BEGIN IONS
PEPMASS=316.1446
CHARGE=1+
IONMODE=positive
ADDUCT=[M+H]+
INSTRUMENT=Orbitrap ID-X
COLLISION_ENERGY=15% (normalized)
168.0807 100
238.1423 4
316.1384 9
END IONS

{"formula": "C20H17N3O", "fragments": "168.0807 C12H10N+", "rdbe": "14", "smiles": "CC(=Nn1c(C)cc(C)c(C#N)c1=O)c1ccc2ccccc2c1"}
